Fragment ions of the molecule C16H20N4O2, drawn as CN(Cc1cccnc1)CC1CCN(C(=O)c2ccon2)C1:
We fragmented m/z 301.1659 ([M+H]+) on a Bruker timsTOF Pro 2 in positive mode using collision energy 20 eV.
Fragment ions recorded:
strong (>30%): 301.166 94.066
medium (5-30%): 232.145 208.109 173.108 135.093 92.050
weak (<5%): 177.067
CCS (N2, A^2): 162.1
